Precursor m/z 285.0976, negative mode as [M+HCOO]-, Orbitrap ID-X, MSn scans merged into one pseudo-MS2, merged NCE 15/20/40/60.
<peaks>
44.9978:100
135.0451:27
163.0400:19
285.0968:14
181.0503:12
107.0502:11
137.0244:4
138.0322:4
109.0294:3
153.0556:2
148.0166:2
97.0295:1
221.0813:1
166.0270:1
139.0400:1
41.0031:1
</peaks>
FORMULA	C12H16O5
GROUPS	ketone, alcohol, epoxide
SMILES	CC(C)(O)C1OC1C1=CC(=O)C2(C)OC2C1O
NAME	Acremine I
REPORTED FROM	Acremonium byssoides
